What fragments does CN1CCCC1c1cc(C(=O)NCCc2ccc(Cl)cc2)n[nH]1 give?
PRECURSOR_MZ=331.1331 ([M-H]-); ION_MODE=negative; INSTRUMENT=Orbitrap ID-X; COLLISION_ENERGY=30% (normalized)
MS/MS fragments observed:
41.9981: 20.7
150.1035: 6.2
193.1096: 100.0
331.1347: 5.2
